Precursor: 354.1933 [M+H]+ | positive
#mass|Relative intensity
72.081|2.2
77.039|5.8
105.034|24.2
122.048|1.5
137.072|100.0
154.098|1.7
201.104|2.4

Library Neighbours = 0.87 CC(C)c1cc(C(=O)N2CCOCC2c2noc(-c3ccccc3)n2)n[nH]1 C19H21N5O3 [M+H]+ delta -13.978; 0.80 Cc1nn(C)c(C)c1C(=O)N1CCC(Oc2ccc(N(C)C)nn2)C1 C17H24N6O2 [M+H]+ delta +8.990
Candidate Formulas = C19H23N5O2 (+2.4 ppm), C16H27N5O2S (-7.1 ppm), C16H24F5N3 (-8.5 ppm); 33 CHNOPSFCl formulas within 10 ppm
Formula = C19H23N5O2
Precursor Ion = C19H24N5O2+
Fragments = 105.034 C7H5O+; 77.039 C6H5+
Groups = amide, benzene ring, pyrazole
Smiles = CCC(C)(NC(=O)c1ccccc1)c1noc(-c2cc(C(C)C)[nH]n2)n1
Instrument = Bruker timsTOF Pro 2
Collision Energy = 40 eV
Ccs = 190.7
